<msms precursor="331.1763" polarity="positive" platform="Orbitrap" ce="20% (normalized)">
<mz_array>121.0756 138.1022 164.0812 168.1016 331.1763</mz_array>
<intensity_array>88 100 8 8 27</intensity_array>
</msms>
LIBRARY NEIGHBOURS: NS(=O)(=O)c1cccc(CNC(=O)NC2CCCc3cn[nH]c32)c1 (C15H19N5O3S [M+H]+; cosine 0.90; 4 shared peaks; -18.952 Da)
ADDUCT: [M+H]+
CANDIDATE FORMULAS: C17H22N4O3 (-0.5 ppm), C17H30O2S2 (+0.9 ppm), C12H23ClN8O (+2.1 ppm), C16H26O7 (+3.5 ppm); 21 CHNOPSFCl formulas within 5 ppm
FORMULA: C17H22N4O3
SMILES: CCOc1ccc(NC(=O)NC2CCc3[nH]ncc3C2)cc1OC
